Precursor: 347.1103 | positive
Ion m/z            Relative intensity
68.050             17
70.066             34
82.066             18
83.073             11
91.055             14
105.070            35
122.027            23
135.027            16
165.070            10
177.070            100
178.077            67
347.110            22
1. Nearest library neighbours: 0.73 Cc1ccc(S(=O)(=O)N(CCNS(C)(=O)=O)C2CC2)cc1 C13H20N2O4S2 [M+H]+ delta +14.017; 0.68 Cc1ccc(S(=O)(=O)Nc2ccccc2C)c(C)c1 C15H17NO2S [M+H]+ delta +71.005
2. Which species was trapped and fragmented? [M+H]+
3. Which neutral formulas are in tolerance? C14H22N2O4S2 (+2.7 ppm), C12H24FO6PS (+4.3 ppm), C13H25Cl2FN2OS (-5.3 ppm); 94 CHNOPSFCl formulas within 10 ppm
4. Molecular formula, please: C14H22N2O4S2
5. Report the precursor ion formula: C14H23N2O4S2+
6. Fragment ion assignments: 178.077 C6H14N2O2S+; 105.070 C8H9+; 70.066 C4H8N+
7. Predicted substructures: sulfonamide, benzene ring
8. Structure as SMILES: CCc1ccccc1S(=O)(=O)N(CCNS(C)(=O)=O)C1CC1
9. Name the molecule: N-[2-(N-cyclopropyl-2-ethylbenzenesulfonamido)ethyl]methanesulfonamide
10. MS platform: Bruker timsTOF Pro 2
11. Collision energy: 20/40/60 eV combined
12. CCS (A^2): 168.5
